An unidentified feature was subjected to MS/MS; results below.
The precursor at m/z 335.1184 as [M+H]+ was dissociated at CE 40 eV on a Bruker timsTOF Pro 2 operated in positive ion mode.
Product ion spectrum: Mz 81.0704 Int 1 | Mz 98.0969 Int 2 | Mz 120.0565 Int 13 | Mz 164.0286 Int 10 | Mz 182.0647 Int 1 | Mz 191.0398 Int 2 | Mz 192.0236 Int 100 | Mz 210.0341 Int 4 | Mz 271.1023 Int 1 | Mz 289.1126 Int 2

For [M+H]+ the neutral molecule weighs 335.1184 - 1.0073 = 334.1111.
Elemental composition C15H18N4O3S (+3.5 ppm, RDBE 9), picked from 75 formulas within 10 ppm.
Subformula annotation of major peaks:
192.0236 C8H6N3OS+, loss of C7H13NO2
164.0286 C7H6N3S+, loss of C8H13NO3
Candidate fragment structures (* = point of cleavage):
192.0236 *C(=O)c1csc(-c2cnn(C)c2)n1
164.0286 *c1csc(-c2cnn(C)c2)n1
Answer: C15H18N4O3S, Cn1cc(-c2nc(C(=O)NC3(C(=O)O)CCCCC3)cs2)cn1
